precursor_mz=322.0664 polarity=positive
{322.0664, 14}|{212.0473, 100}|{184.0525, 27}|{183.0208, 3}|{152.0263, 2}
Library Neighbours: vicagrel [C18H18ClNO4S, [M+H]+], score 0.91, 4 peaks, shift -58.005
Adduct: [M+H]+
Formula: C16H16ClNO2S
Fragments: 212.0473 C10H11ClNO2+; 184.0525 C9H11ClNO+
Rdbe: 9
Name: clopidogrel
Smiles: O(C)C(=O)C(c1ccccc1Cl)N1CCc2sccc2C1
Instrument: Orbitrap ID-X
Collision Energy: 20% (normalized)
